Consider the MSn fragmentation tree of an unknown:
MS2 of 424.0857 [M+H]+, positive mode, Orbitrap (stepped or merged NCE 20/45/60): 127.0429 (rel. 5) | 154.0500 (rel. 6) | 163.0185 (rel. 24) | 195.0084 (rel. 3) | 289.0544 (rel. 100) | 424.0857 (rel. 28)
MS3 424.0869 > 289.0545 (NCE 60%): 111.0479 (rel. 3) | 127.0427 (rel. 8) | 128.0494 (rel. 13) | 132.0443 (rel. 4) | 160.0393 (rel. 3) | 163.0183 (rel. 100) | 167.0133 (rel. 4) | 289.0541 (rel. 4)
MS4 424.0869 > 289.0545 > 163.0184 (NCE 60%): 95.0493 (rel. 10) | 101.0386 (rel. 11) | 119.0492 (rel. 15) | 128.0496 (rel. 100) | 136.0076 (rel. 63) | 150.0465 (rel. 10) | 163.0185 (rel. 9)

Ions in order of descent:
C22H16ClFN3O3+ -(C7H5NO2)-> C15H11ClFN2O+
Question: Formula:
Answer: C22H15ClFN3O3
Question: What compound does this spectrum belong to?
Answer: N-{4-[(7-chloroquinolin-4-yl)oxy]-3-fluorophenyl}-6-methyl-2-oxo-1,2-dihydropyridine-3-carboxamide
Question: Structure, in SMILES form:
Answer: Cc1ccc(C(=O)Nc2ccc(Oc3ccnc4cc(Cl)ccc34)c(F)c2)c(=O)[nH]1
